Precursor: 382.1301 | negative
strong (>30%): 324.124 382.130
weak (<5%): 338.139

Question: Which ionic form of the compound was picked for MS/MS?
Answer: [M-H]-
Question: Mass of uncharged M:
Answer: 383.1369
Question: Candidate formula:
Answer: C21H21NO6
Question: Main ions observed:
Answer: 338.139 C20H20NO4-, 324.124 C19H18NO4-
Question: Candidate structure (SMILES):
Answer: O=C(O)COc1ccc(C(=O)N2CCCC2c2cccc3c2OCCO3)cc1
Question: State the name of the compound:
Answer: 2-{4-[2-(2,3-dihydro-1,4-benzodioxin-5-yl)pyrrolidine-1-carbonyl]phenoxy}acetic acid
Question: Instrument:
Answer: Bruker timsTOF Pro 2
Question: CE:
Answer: 20 eV
Question: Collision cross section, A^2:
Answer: 197.6
